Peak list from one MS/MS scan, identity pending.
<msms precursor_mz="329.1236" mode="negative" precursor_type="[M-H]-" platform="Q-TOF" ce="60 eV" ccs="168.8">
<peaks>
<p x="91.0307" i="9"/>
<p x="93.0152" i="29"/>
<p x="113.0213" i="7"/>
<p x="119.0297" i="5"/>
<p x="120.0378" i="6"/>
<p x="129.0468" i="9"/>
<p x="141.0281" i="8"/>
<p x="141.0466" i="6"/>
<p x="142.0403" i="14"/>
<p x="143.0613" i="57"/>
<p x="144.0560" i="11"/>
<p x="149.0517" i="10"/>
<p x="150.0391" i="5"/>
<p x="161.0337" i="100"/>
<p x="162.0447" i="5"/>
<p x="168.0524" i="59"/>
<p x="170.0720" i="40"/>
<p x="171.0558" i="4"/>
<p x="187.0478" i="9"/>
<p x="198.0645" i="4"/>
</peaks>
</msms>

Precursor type [M-H]-; M(neutral) = 329.1236 + 1.0073 = 330.1309 Da.
Mass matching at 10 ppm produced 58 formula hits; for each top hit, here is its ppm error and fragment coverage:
C15H21F2N2O2P 0.0 ppm, 94%
C14H17F3N4O2 +1.6 ppm, 100%
C12H14N10O2 +2.3 ppm, 87%
Peak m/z 142.0403 is consistent with C8H4N3-, a subformula of C14H17F3N4O2 but not of C15H21F2N2O2P.
Record: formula C14H17F3N4O2; mass accuracy +1.6 ppm; RDBE 7; chosen by fragment support.
Fragment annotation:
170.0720 C10H8N3-, loss of C4H8F3NO2
161.0337 C6H4F3N2-, loss of C8H12N2O2
149.0517 C8H6FN2-, loss of C6H10F2N2O2
144.0560 C8H6N3-, loss of C6H10F3NO2
142.0403 C8H4N3-, loss of C6H12F3NO2
Our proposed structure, CCN1CN(C(=O)C2CCc3[nH]nc(C(F)(F)F)c3C2)CC1=O, matches the formula C14H17F3N4O2.
